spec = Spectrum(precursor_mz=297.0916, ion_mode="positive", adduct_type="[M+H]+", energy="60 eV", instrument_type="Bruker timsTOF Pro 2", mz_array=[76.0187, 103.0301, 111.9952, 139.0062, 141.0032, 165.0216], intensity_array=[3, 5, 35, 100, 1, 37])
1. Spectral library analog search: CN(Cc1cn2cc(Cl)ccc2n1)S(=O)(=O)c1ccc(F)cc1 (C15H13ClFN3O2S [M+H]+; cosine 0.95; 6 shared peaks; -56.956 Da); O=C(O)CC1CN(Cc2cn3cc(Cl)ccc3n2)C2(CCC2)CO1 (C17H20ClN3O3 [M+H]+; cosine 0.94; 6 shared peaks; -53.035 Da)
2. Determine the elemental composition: C13H14ClFN4O
3. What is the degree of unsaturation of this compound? 8
4. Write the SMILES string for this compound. C(c1cn2cc(Cl)ccc2n1)N1CC(F)CC1C(N)=O
5. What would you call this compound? (2S,4R)-1-({6-chloroimidazo[1,2-a]pyridin-2-yl}methyl)-4-fluoropyrrolidine-2-carboxamide
